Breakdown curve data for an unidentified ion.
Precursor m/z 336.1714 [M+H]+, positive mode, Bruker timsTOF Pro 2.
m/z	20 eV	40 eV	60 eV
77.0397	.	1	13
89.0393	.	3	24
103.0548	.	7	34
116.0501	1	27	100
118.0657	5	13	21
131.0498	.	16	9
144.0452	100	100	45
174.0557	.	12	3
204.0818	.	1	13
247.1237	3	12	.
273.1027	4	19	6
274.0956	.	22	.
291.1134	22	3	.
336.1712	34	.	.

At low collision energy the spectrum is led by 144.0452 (C9H6NO+); at high energy, 116.0501 (C8H6N+) takes over.
What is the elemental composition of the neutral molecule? C20H21N3O2
Structure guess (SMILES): C(CNC(=O)c1cc2ccccn2c1)c1cccc(C(=O)N(C)C)c1
